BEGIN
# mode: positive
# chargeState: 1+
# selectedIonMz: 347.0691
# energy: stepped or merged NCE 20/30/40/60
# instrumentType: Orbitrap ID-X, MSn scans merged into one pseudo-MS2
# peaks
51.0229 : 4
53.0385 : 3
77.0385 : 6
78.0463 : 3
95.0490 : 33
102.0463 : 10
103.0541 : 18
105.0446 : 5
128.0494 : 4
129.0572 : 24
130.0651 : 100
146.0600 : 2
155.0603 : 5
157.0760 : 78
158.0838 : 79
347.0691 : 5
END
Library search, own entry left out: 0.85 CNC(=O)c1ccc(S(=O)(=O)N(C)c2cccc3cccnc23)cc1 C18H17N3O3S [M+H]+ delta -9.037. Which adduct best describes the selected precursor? [M+H]+. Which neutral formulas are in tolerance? C17H7FN6O2 (+1.1 ppm), C16H14N2O5S (-1.5 ppm), C17H15FN2OS2 (+2.4 ppm), C22H9F3O (+3.7 ppm), C15H12FN4O3P (-3.7 ppm); 60 CHNOPSFCl formulas within 5 ppm. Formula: C16H14N2O5S. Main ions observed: 158.0838 C10H10N2+, 157.0760 C10H9N2+, 130.0651 C9H8N+, 129.0572 C9H7N+, 77.0385 C6H5+. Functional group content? carboxylic acid, aniline nitrogen, sulfonamide, benzene ring, pyridine, furan. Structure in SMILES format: S(=O)(=O)(c1cc(C(=O)O)oc1C)N(C)c1cccc2cccnc12.
